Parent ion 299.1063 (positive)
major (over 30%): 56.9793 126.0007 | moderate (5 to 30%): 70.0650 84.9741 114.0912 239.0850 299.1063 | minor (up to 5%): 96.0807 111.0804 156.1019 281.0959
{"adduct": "[M+H]+", "formula": "C13H18N2O4S", "fragments": "281.0959 C13H17N2O3S+, 239.0850 C11H15N2O2S+, 126.0007 C5H4NOS+, 114.0912 C6H12NO+, 70.0650 C4H8N+", "smiles": "Cc1nscc1C(=O)N(CCC(=O)O)CC1CCCO1", "instrument": "Orbitrap ID-X, MSn scans merged into one pseudo-MS2", "collision_energy": "merged NCE 20/30/40/60"}
